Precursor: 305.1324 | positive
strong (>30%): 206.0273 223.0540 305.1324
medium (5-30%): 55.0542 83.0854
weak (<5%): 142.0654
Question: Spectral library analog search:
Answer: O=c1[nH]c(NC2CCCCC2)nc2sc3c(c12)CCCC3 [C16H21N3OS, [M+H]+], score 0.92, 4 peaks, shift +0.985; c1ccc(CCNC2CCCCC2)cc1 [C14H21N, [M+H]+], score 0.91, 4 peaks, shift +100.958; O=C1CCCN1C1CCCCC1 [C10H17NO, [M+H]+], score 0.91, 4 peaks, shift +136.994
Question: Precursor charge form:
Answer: [M+H]+
Question: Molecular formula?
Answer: C16H20N2O2S
Question: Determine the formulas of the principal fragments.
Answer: 223.0540 C10H11N2O2S+; 206.0273 C10H8NO2S+; 142.0654 C10H8N+; 83.0854 C6H11+; 55.0542 C4H7+
Question: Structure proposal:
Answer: Cc1ccc2cccc(S(=O)(=O)NC(C)C3CCC3)c2n1
Question: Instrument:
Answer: Orbitrap ID-X
Question: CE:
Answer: NCE 20%
